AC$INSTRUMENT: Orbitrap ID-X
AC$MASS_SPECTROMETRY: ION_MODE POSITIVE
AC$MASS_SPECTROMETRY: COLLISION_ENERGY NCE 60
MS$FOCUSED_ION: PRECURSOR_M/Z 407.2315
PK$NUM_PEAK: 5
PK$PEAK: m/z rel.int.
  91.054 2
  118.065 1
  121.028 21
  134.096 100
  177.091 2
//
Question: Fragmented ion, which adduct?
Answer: [M+H]+
Question: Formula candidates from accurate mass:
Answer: C21H34F3O2P (-1.5 ppm), C23H29F3N2O (+2.5 ppm), C25H30N2O3 (-3.5 ppm); 32 CHNOPSFCl formulas within 5 ppm
Question: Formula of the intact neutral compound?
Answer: C25H30N2O3
Question: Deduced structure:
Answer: O(CC(C)C)c1ccc(C(=O)N(Cc2ccc(N(C)C)cc2)Cc2ccco2)cc1
